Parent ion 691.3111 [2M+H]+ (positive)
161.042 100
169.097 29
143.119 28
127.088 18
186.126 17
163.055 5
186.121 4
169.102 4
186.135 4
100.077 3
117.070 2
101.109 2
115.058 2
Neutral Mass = 345.1511
Formula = C18H23N3O2S
Groups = amide; urea; benzene ring; thiophene
Smiles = CC(=O)N1CCCN(C(=O)NC(C)c2csc3ccccc23)CC1
Instrument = Bruker timsTOF Pro 2
Collision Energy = 60 eV
Ccs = 249.2
